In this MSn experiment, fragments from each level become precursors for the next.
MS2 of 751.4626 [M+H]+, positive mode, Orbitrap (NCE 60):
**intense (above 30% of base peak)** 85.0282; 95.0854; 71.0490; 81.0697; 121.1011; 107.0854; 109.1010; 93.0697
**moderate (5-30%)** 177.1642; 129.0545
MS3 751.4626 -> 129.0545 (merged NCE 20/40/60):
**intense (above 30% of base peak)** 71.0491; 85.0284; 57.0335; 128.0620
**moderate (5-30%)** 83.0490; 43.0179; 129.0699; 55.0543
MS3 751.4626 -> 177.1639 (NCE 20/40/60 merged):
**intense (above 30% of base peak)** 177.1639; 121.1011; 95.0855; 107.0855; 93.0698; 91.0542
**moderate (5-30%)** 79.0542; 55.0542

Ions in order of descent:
C41H67O12+ -(C35H58O9)-> C6H9O3+
C41H67O12+ -(C28H46O12)-> C13H21+
FORMULA	C41H66O12
SMILES	C=C(C)C1CCC2(C(=O)O)CCC3(C)C(CCC4C5(C)CCC(OC6OCC(O)C(O)C6OC6OC(C)C(O)C(O)C6O)C(C)(CO)C5CCC43C)C12
NAME	Pulchinenoside A
